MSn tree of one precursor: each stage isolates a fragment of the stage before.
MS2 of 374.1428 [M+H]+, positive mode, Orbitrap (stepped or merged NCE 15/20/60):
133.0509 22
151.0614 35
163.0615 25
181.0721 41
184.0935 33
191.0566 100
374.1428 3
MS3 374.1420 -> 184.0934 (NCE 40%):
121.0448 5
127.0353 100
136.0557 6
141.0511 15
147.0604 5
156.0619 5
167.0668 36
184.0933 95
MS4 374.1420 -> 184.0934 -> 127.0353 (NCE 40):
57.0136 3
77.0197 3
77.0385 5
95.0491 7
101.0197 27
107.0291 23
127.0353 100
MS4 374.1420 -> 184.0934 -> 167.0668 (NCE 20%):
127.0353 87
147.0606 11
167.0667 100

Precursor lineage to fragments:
C18H18F2N5O2+ -(C8H6N4O2)-> C10H12F2N+ -(C3H7N)-> C7H5F2+
C18H18F2N5O2+ -(C8H6N4O2)-> C10H12F2N+ -(H3N)-> C10H9F2+
{"formula": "C18H17F2N5O2", "smiles": "Cn1ncc2c(=O)n(CC(=O)N3CCC(c4c(F)cccc4F)C3)cnc21"}
